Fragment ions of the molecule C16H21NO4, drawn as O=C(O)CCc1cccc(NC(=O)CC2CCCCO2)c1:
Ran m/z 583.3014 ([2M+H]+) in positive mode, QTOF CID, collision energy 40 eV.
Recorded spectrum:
85.0664		46
109.0651		4
148.0757		92
166.0877		57
274.1442		33
292.1549		100
Collision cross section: 234.7
